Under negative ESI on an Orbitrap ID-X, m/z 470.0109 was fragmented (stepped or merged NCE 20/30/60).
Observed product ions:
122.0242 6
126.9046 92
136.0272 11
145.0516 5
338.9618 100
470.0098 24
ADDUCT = [M]-
FORMULA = C19H13IN5O2+
NAME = Iodonitrotetrazolium
SMILES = O=[N+]([O-])c1ccc(-[n+]2nc(-c3ccccc3)nn2-c2ccc(I)cc2)cc1
